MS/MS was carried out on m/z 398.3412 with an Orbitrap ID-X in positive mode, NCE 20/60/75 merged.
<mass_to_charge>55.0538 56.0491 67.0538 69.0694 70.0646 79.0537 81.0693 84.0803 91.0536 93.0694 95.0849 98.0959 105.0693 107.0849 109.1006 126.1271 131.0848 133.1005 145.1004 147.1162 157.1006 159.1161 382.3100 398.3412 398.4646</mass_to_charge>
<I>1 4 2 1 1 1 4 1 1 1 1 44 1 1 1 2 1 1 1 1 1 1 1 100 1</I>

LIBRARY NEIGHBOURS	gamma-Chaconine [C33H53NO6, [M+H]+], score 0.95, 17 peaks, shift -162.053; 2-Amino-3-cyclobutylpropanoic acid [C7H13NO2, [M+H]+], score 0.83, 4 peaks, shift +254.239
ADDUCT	[M+H]+
NEUTRAL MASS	397.3345
FORMULA	C27H43NO
PRECURSOR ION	C27H44NO+
CLASS	Lipids and lipid-like molecules > Steroids and steroid derivatives
NAME	Solanidine
SMILES	CC1CCC2C(C)C3C(CC4C5CC=C6CC(O)CCC6(C)C5CCC43C)N2C1
REPORTED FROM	Solanum tuberosum, Veratrum taliense, among others
